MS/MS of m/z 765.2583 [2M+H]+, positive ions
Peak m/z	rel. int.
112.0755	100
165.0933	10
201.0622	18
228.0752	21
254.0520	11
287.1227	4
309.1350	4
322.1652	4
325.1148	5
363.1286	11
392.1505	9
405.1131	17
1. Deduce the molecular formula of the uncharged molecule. C17H17F3N4O3
2. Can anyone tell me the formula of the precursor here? C34H35F6N8O6+
3. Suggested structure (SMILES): c1(NC(=O)NC2CCC(C(=O)O)C2)cnn(-c2ccccc2)c1C(F)(F)F
4. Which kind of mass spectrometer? Bruker timsTOF Pro 2
5. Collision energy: 60 eV
6. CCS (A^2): 259.8
